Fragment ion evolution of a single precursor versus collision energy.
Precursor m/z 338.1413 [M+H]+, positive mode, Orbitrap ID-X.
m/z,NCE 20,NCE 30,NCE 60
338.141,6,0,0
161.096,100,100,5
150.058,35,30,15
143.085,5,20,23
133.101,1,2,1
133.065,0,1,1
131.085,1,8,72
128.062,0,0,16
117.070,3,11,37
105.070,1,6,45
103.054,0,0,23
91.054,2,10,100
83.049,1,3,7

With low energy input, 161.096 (C11H13O+) is the prominent product ion; with high energy input, 91.054 (C7H7+) is.
Q: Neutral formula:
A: C17H23NO4S
Q: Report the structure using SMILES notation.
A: c1ccccc1C1(C(=O)N2CCC(S(C)(=O)=O)C2)CCOCC1
